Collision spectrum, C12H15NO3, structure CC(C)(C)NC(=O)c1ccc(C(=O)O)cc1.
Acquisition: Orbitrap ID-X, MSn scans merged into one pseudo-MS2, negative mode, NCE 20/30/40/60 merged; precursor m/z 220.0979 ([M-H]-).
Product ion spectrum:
m/z        Abund      Annotation
41.9983    5          CNO-
120.0453   5          C7H6NO-
176.1075   100        C11H14NO-
220.0971   20         C12H14NO3-
